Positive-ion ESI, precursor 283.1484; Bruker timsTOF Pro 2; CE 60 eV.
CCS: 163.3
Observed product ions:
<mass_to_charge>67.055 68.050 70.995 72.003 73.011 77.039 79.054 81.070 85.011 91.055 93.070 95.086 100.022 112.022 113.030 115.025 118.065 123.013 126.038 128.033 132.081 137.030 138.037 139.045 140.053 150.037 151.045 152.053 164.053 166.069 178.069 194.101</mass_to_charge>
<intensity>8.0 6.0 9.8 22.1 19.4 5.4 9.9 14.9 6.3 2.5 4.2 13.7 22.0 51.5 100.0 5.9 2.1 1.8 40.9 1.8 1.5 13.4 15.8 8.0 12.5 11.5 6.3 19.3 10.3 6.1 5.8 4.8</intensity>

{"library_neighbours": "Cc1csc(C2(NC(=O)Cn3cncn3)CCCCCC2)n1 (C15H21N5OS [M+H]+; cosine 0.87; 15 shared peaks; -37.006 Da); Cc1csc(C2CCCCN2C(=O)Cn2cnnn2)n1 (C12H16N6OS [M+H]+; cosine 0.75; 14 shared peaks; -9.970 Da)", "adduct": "[M+H]+", "candidate_formulas": "C14H22N2O2S (+3.3 ppm), C11H21ClF2N4 (-4.1 ppm), C10H22N2O7 (-5.6 ppm), C16H20F2O2 (-7.1 ppm), C11H26N2O2S2 (-8.7 ppm); 22 CHNOPSFCl formulas within 10 ppm", "formula": "C14H22N2O2S", "groups": "amide; methoxy; thiazole", "smiles": "COCC(=O)NC1(c2nc(C)cs2)CCCCCC1"}
